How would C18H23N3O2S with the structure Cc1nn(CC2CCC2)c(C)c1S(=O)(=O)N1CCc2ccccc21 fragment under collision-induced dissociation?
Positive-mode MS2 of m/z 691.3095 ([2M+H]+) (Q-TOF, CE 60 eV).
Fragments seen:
346.1584 100 C18H24N3O2S+
278.0959 90 C13H16N3O2S+
229.1008 18 C10H17N2O2S+
164.1318 33 C10H16N2+
161.0383 56
143.0279 8 C5H7N2OS+
119.0738 86 C8H9N+
118.0661 58 C8H8N+
Collision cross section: 262.1
